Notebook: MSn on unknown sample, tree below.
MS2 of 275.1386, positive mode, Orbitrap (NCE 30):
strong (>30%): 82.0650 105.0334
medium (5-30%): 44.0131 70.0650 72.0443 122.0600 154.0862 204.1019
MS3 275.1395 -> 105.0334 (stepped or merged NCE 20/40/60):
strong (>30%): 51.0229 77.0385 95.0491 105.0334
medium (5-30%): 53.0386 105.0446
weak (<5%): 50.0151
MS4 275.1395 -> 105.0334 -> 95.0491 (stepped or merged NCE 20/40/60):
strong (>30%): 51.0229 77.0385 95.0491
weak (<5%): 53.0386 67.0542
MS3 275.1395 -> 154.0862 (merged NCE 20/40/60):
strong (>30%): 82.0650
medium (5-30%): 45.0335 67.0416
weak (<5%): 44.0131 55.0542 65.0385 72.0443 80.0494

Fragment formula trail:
C15H19N2O3+ -(C8H14N2O2)-> C7H5O+
C15H19N2O3+ -(C7H7NO)-> C8H12NO2+
{"adduct": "[M+H]+", "formula": "C15H18N2O3", "smiles": "CC1OC2(CCN(C(=O)c3ccccc3)CC2)NC1=O"}
